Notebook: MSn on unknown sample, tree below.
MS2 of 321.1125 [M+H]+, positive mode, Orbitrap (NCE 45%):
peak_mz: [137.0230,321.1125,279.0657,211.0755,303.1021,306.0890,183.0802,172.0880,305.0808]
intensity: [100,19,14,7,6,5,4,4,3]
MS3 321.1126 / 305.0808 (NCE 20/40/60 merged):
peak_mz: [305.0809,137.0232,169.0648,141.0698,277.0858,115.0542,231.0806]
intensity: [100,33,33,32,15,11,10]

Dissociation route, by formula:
C20H17O4+, minus CH4 gives C19H13O4+
- Elemental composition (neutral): C20H16O4
- Structural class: Pyranoisoflavonoids
- Identified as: Corylin
- Compound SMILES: CC1(C)C=Cc2cc(-c3coc4cc(O)ccc4c3=O)ccc2O1
